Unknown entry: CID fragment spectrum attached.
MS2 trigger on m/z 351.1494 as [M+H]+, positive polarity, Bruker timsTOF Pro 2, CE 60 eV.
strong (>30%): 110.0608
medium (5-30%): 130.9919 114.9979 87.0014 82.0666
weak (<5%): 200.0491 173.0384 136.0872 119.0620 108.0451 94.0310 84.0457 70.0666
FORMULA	C16H22N4O3S
SMILES	C1C(Oc2cccnc2C)CCN1S(=O)(=O)c1cn(C(C)C)cn1
NAME	2-methyl-3-[(1-{[1-(propan-2-yl)-1H-imidazol-4-yl]sulfonyl}pyrrolidin-3-yl)oxy]pyridine
